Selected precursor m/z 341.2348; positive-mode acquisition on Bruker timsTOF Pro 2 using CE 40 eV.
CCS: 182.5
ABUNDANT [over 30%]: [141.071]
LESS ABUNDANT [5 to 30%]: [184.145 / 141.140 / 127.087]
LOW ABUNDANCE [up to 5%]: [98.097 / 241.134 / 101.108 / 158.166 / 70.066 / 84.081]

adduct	[M+H]+
formula	C20H28N4O
groups	tertiary amine; urea; benzene ring; piperazine
smiles	C1CN(CC(C)NC(=O)NCc2cccc3ccccc23)CCN1C
